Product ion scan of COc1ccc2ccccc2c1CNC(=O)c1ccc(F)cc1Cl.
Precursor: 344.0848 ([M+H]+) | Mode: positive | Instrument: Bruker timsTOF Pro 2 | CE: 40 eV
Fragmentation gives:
strong (>30%): 141.070 156.986 171.081
medium (5-30%): 143.086
weak (<5%): 115.054 128.062 156.058
CCS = 183.6
